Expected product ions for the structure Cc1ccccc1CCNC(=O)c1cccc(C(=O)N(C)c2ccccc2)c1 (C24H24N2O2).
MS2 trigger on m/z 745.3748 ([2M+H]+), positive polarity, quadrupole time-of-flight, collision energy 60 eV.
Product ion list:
strong (>30%): 238.087
medium (5-30%): 119.086 266.116 373.191
weak (<5%): 184.077
Ion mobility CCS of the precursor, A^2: 271.9
